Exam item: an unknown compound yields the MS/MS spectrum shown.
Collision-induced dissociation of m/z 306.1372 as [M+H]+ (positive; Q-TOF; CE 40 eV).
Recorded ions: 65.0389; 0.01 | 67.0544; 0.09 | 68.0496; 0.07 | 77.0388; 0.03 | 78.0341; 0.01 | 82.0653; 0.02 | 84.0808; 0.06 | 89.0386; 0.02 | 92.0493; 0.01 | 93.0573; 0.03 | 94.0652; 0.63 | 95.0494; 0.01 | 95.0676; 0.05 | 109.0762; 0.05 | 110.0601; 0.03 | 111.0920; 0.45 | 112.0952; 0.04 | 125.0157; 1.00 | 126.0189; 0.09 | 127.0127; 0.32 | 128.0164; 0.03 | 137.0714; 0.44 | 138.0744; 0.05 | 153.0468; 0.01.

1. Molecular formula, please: C16H20ClN3O
2. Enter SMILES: CC(Cc1ccccc1Cl)NC(=O)N1CCC(C#N)CC1
